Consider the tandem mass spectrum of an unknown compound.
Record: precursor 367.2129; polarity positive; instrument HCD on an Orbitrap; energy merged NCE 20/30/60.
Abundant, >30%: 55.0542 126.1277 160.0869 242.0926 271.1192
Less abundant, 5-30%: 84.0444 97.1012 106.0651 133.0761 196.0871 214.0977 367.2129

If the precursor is [M+H]+, then M = 367.2129 - 1.0073 = 366.2056 Da.
Even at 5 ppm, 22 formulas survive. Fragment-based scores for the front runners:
C21H26N4O2 +0.1 ppm, 100%
C11H24F2N10O2 +1.2 ppm, 84%
C14H26N10S -1.7 ppm, 90%
No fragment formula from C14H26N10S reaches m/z 214.0977, yet C21H26N4O2 explains it as C12H12N3O+.
Taking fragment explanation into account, C21H26N4O2 ranks highest (+0.1 ppm; RDBE 11).
Fragment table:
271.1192 C14H15N4O2+, loss of C7H12
242.0926 C13H12N3O2+, loss of C8H15N
160.0869 C9H10N3+, loss of C12H17NO2
126.1277 C8H16N+, loss of C13H11N3O2
55.0542 C4H7+, loss of C17H20N4O2
Likely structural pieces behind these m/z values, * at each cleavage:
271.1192 *N1CC(C(=O)Nc2cn[nH]c2-c2ccccc2)CC1=O
242.0926 *C(=O)CC(*)C(=O)Nc1cn[nH]c1-c1ccccc1
160.0869 *Nc1cn[nH]c1-c1ccccc1
126.1277 *CN(*)C1CCC(C)CC1
Taken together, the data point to CC1CCC(N2CC(C(=O)Nc3cn[nH]c3-c3ccccc3)CC2=O)CC1 (C21H26N4O2).
